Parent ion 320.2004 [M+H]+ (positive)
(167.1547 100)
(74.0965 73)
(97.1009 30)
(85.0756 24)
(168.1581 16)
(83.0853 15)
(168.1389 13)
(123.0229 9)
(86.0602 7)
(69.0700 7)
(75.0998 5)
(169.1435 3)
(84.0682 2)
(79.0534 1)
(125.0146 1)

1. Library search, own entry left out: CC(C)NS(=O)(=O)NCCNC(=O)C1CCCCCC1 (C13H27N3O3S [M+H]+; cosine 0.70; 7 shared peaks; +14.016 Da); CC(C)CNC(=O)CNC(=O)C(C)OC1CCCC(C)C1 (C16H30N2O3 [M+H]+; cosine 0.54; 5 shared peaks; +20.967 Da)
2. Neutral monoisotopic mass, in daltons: 319.1930
3. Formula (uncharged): C14H29N3O3S
4. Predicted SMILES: CCN(CC)S(=O)(=O)NCCNC(=O)CC1CCCCC1
5. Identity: 2-cyclohexyl-N-{2-[(diethylsulfamoyl)amino]ethyl}acetamide
6. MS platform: Bruker timsTOF Pro 2
7. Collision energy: 60 eV
8. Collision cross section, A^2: 174.4
